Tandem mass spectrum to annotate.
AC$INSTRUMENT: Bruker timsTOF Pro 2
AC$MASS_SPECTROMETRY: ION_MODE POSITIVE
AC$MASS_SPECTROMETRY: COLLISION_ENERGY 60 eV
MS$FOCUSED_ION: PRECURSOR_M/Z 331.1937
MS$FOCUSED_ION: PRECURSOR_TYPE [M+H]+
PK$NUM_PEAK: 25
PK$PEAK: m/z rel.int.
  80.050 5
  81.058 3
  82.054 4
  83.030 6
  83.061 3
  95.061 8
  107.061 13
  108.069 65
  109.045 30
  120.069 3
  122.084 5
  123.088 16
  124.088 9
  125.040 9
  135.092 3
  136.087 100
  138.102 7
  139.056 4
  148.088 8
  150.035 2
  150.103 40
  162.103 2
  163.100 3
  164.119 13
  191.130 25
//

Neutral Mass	330.1856
Precursor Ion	C18H24FN4O+
Fragments	136.087 C7H10N3+, 125.040 C7H6FO+, 109.045 C7H6F+, 108.069 C6H8N2+, 107.061 C6H7N2+
Diagnostic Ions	109.045 = fluorobenzyl
Formula	C18H23FN4O
Rdbe	9
Groups	methoxy, tertiary amine, benzene ring, piperazine, pyrimidine, aryl fluoride
Smiles	COc1ccc(F)cc1CN1CCN(c2cc(C)nc(C)n2)CC1
Name	4-{4-[(5-fluoro-2-methoxyphenyl)methyl]piperazin-1-yl}-2,6-dimethylpyrimidine
